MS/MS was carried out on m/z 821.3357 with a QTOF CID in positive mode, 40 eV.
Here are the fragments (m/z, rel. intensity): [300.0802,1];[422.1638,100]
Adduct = [2M+Na]+
Formula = C20H25N5O2S
Smiles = Cn1cc(C(C)NC(=O)CCn2cnc3sc4c(c3c2=O)CCCC4)c(C)n1
